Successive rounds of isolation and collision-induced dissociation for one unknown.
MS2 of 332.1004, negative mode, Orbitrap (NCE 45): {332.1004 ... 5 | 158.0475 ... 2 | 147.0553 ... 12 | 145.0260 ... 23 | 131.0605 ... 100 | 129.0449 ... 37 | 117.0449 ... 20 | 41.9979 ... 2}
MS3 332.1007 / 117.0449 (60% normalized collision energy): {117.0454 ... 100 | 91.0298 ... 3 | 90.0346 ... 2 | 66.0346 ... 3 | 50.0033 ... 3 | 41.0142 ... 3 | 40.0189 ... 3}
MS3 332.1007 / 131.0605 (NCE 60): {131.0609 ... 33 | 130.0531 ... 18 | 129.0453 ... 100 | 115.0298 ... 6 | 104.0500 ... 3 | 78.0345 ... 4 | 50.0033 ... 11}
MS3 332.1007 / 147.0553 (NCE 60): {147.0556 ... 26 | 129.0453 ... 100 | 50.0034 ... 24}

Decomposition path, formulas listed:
C17H13F3N3O-, minus C10H8F3NO gives C7H5N2-
C17H13F3N3O-, minus C9H6F3NO gives C8H7N2-
What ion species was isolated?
[M-H]-
Which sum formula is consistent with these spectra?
C17H14F3N3O
Name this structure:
2-{1H-PYRROLO[2,3-B]PYRIDIN-3-YL}-N-{[4-(TRIFLUOROMETHYL)PHENYL]METHYL}ACETAMIDE
Tentative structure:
O=C(Cc1c[nH]c2ncccc12)NCc1ccc(C(F)(F)F)cc1
